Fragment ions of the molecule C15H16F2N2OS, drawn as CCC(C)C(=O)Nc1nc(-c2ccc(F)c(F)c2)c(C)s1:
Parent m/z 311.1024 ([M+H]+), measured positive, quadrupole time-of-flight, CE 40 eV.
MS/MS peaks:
low (below 5%): 151.0359, 152.0436, 183.0083, 200.0349. mid (5-30%): 141.0516, 170.0006, 185.0233. high (above 30% of base peak): 227.0455 [C10H9F2N2S+].
Ion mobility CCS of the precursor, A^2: 173.7
